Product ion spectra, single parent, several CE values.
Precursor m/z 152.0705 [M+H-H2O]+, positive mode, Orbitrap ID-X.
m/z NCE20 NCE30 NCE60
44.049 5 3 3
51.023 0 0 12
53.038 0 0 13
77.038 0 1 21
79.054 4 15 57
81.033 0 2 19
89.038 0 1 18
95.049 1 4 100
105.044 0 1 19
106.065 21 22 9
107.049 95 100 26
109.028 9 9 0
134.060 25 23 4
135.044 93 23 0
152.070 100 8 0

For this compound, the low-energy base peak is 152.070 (C8H10NO2+) and the high-energy base peak is 95.049 (C6H7O+).
Q: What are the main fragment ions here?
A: 135.044 C8H7O2+; 134.060 C8H8NO+; 107.049 C7H7O+; 106.065 C7H8N+; 95.049 C6H7O+; 89.038 C7H5+; 81.033 C5H5O+; 79.054 C6H7+
Q: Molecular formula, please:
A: C8H11NO3
Q: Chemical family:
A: Benzenediols
Q: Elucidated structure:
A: NCC(O)c1ccc(O)c(O)c1
Q: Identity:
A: norepinephrine
Q: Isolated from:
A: Vicia faba, Portulaca oleracea, Homo sapiens, Portulaca grandiflora
